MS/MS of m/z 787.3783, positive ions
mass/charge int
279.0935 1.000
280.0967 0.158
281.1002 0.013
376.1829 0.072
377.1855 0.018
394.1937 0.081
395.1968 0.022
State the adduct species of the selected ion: [2M+H]+. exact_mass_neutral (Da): 393.1853. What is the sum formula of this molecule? C23H24FN3O2. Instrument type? Bruker timsTOF Pro 2. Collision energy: 60 eV. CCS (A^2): 278.7.
